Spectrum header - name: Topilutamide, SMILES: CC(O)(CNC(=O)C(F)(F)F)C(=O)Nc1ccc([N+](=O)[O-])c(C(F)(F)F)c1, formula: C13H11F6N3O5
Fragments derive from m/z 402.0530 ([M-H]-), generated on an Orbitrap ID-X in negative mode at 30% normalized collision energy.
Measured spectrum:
Minor (<5%) | 112.9851; 126.0191 [C5H4NO3-]; 233.0171; 332.0490 [C12H9F3N3O5-]
Intermediate (5-30%) | 98.0243 [C4H4NO2-]; 168.0272 [C5H5F3NO2-]; 196.0219; 206.0063; 402.0516 [C13H10F6N3O5-]
Dominant (>30%) | 205.0222
